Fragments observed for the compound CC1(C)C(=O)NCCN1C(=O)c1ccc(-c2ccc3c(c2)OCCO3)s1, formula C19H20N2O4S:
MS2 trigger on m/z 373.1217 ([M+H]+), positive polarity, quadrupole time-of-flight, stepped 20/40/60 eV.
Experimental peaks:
strong (>30%): 245.027 288.070 173.061 345.127
medium (5-30%): 373.122 217.033
Ion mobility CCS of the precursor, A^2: 191.6
